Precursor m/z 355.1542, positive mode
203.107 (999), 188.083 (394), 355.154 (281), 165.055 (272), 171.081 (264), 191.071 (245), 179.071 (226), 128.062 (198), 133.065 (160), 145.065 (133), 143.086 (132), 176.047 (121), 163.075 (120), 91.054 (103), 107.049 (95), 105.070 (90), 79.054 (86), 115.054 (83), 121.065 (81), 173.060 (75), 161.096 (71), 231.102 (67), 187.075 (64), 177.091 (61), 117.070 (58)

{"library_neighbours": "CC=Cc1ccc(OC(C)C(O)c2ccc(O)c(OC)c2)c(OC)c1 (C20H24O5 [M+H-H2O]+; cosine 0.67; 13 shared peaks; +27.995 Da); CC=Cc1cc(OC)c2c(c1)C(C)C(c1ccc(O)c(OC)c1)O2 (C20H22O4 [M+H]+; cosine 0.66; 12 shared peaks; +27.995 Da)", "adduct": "[M+H]+", "neutral_mass": "354.1467", "formula": "C21H22O5", "precursor_ion": "C21H23O5+", "fragments": "203.107 C13H15O2+; 191.071 C11H11O3+; 188.083 C12H12O2+; 171.081 C12H11O+; 165.055 C9H9O3+", "class": "Phenylpropanoids and polyketides > 2-arylbenzofuran flavonoids", "smiles": "CC=Cc1cc(OC)c2c(c1)C(C)C(c1cc(OC)c3c(c1)OCO3)O2", "name": "4-methoxy-6-[7-methoxy-3-methyl-5-[(E)-prop-1-enyl]-2,3-dihydro-1-benzofuran-2-yl]-1,3-benzodioxole", "instrument": "Orbitrap ID-X", "collision_energy": "merged NCE 20/30/60"}
